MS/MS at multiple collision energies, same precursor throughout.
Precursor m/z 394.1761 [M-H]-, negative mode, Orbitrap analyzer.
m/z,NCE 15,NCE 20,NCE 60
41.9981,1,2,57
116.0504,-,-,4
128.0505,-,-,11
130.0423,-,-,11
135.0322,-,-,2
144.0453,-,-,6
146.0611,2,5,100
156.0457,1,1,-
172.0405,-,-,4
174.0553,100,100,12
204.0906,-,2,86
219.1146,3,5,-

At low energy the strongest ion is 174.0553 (C10H8NO2-), but at high energy 146.0611 (C9H8NO-) outgrows it.
1. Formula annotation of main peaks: 204.0906 C11H12N2O2-, 174.0553 C10H8NO2-, 146.0611 C9H8NO-, 130.0423 C9H6O-, 128.0505 C9H6N-, 41.9981 CNO-
2. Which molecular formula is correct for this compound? C22H25N3O4
3. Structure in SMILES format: C1CCCN1C(=O)c1ccc(OC)c(NC(=O)NC2c3ccccc3CC2O)c1
